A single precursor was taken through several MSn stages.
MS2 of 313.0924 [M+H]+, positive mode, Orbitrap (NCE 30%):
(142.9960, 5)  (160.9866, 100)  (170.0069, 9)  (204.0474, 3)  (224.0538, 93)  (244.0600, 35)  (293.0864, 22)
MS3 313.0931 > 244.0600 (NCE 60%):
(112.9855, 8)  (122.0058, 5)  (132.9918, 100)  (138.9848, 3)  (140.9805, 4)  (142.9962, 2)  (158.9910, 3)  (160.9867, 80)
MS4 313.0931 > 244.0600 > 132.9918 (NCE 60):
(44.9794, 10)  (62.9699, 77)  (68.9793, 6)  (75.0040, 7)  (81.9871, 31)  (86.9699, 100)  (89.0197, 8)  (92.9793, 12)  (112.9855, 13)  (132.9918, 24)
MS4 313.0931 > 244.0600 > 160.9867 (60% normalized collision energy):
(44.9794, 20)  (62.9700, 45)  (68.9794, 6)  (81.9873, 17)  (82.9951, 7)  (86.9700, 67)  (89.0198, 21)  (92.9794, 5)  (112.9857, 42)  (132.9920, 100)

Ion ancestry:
C13H15F2N4OS+ -(C2H3N3)-> C11H12F2NOS+ -(C6H9NO)-> C5H3F2S+
C13H15F2N4OS+ -(C2H3N3)-> C11H12F2NOS+ -(C5H9N)-> C6H3F2OS+
{"formula": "C13H14F2N4OS", "smiles": "O=C(c1ccsc1C(F)F)N1CCCC(n2cncn2)C1"}
